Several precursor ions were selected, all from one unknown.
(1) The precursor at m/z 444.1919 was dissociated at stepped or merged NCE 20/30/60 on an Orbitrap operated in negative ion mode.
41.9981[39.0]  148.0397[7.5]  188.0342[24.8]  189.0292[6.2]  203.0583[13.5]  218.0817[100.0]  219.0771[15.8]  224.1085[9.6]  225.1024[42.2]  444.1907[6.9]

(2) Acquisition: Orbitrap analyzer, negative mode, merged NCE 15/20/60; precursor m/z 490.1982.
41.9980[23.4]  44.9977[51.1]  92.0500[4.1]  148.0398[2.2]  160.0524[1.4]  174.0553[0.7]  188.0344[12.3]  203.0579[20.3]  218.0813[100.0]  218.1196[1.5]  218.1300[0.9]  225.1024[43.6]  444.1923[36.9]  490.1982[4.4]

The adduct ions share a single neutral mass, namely 445.1992 from 444.1919 as [M-H]-, 445.2000 from 490.1982 as [M+HCOO]-.
Question: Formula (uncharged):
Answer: C26H27N3O4
Question: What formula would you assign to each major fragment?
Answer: from the [M-H]- precursor, 225.1024 C14H13N2O-; 219.0771 C11H11N2O3-; 218.0817 C12H12NO3-; 203.0583 C11H9NO3-; 41.9981 CNO-
Question: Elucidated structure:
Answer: COc1ccc(N2CC(NC(=O)NC(c3ccccc3)c3ccccc3)CC2=O)cc1OC
